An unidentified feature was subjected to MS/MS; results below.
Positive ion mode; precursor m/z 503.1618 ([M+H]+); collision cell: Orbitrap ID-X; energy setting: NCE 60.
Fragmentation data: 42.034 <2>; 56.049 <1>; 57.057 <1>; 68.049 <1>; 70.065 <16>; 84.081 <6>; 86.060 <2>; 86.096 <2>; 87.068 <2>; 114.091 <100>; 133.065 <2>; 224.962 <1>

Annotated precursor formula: C25H29Cl2N4O3+. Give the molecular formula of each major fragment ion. 114.091 C6H12NO+, 84.081 C5H10N+, 70.065 C4H8N+. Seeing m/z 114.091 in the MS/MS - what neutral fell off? C19H17Cl2N3O2. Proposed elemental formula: C25H28Cl2N4O3. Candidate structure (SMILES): CCCC(NC(=O)C(C#N)=Cc1nc(Cl)ccc1Cl)c1ccc(OCCN2CCOCC2)cc1.
